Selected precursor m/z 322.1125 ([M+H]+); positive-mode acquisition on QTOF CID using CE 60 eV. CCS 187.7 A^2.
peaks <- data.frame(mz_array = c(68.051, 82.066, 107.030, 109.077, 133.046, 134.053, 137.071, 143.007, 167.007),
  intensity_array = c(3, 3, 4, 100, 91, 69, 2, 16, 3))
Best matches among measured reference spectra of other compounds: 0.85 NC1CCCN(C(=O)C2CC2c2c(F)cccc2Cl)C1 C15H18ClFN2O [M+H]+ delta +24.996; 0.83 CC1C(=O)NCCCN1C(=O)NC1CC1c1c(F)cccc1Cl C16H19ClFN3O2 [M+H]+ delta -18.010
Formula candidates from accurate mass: C9H16F5N5S (+1.8 ppm), C8H15F4N5O4 (-2.5 ppm), C16H17ClFN3O (+2.5 ppm), C15H22Cl2FNO (-3.2 ppm), C7H21Cl2N7O3 (-9.6 ppm); 51 CHNOPSFCl formulas within 10 ppm
Which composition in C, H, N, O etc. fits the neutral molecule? C16H17ClFN3O
What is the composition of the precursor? C16H18ClFN3O+
Groups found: amide; benzene ring; pyrazole; aryl fluoride; aryl chloride
Annotated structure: c1(C2CC2NC(=O)Cc2c(C)n[nH]c2C)ccc(Cl)c(F)c1
Compound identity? N-[(1R,2S)-2-(4-chloro-3-fluorophenyl)cyclopropyl]-2-(3,5-dimethyl-1H-pyrazol-4-yl)acetamide
